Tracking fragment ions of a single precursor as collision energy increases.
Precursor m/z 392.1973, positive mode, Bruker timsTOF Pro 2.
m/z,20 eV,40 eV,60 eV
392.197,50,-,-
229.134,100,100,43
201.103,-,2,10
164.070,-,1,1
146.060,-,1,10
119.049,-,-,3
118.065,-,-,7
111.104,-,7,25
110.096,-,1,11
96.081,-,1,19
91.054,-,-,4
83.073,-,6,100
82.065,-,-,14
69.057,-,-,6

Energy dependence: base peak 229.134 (C14H17N2O+) at low CE -> 83.073 (C5H9N+) at high CE.
1. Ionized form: [M+H]+
2. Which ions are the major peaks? 229.134 C14H17N2O+, 201.103 C12H13N2O+, 146.060 C9H8NO+, 111.104 C7H13N+, 110.096 C7H12N+, 96.081 C6H10N+, 83.073 C5H9N+, 82.065 C5H8N+
3. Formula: C23H25N3O3
4. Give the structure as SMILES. N#Cc1cccc(OCCN2CCCCC2C(=O)Nc2ccc3c(c2)CCO3)c1
5. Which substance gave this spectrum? 1-[2-(3-cyanophenoxy)ethyl]-N-(2,3-dihydro-1-benzofuran-5-yl)piperidine-2-carboxamide
